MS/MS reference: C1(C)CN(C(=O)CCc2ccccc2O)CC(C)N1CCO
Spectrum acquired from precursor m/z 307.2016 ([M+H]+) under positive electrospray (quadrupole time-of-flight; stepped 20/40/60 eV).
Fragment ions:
77.039,195 C6H5+
79.054,106 C6H7+
84.081,92 C5H10N+
98.097,160 C6H12N+
102.092,314 C5H12NO+
107.049,770 C7H7O+
121.065,279 C8H9O+
159.150,1000 C8H19N2O+
246.149,264 C15H20NO2+
250.144,229 C14H20NO3+
289.191,769 C17H25N2O2+
307.202,442 C17H27N2O3+
Ion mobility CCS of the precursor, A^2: 167.3
